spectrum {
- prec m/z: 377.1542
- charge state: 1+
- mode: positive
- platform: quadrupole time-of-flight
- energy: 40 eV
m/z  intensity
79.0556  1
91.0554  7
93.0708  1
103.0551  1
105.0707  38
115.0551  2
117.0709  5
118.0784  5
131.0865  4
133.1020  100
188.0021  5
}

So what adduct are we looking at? [M+H]+
Give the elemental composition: C19H24N2O4S
Candidate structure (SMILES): CNS(=O)(=O)c1cc(C(=O)N(Cc2ccc(C(C)C)cc2)C2CC2)co1
